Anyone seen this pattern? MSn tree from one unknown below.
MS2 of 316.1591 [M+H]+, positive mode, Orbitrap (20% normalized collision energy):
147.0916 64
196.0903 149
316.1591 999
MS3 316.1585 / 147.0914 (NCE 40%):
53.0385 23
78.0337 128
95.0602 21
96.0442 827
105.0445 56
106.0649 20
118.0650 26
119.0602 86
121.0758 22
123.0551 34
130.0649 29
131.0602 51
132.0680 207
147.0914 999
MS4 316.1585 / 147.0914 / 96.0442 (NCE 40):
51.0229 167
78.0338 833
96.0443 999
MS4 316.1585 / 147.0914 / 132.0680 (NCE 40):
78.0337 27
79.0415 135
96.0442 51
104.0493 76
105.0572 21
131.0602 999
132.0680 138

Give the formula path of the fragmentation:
C16H22N5S+, minus C7H11N3S gives C9H11N2+, minus CH3 gives C8H8N2+
Anyone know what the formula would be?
C16H21N5S
Structure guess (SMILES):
CSc1nc(C)c(C)c(N2CCN(c3ccccn3)CC2)n1
